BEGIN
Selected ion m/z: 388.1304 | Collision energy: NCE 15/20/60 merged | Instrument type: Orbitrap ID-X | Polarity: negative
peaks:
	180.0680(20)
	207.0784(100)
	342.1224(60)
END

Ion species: [M+HCOO]-. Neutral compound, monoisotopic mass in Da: 343.1321. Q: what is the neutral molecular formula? C21H17N3O2. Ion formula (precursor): C22H18N3O4-. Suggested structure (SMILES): c1cc(NCc2ccc3c(c2)OCO3)cc(-c2nc3ccccc3[nH]2)c1.
